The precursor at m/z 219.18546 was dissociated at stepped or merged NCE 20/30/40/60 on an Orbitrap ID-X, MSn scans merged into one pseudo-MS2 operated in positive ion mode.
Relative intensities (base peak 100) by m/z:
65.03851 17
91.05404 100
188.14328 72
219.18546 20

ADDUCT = [M+H]+
FORMULA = C14H22N2
SMILES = CNC1CN(Cc2ccccc2)CCC1C
NAME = 1-BENZYL-N,4-DIMETHYLPIPERIDIN-3-AMINE
